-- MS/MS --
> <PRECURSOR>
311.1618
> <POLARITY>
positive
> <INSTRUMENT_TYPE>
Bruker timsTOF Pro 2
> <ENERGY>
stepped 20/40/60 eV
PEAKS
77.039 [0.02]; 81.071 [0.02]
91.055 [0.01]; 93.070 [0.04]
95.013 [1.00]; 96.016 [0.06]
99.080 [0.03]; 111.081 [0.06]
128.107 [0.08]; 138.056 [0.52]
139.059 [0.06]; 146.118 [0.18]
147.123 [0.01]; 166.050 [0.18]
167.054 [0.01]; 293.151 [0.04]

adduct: [M+H]+
formula: C15H22N2O5
smiles: CC(C)CC(CNC(=O)C(C)NC(=O)c1ccco1)C(=O)O
